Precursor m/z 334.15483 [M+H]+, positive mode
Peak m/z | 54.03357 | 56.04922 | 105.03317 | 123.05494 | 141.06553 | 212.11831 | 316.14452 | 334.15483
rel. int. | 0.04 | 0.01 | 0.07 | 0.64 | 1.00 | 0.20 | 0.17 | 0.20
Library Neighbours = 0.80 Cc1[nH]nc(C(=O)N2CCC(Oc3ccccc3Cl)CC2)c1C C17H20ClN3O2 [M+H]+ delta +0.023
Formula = C20H19N3O2
Fragments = 316.14452 C20H18N3O+, 212.11831 C13H14N3+, 123.05494 C6H7N2O+
Rdbe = 13
Smiles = Cc1ccc(NC(=O)c2cc(C)n(C)n2)c(C(=O)c2ccccc2)c1
Instrument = Orbitrap ID-X
Collision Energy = stepped or merged NCE 20/30/60
